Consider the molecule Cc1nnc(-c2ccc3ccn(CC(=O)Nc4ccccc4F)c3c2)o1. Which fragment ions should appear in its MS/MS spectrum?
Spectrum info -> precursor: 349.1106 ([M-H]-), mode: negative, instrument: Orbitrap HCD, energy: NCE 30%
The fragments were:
110.040[35] [C6H5FN-]; 118.029[1000] [C7H4NO-]; 197.058[59] [C11H7N3O-]; 198.066[57] [C11H8N3O-]; 210.066[55] [C12H8N3O-]; 212.082[83] [C12H10N3O-]; 238.061[111] [C13H8N3O2-]; 270.066[22]; 271.074[39]; 272.082[101]; 329.103[485] [C19H13N4O2-]; 349.109[287] [C19H14FN4O2-]
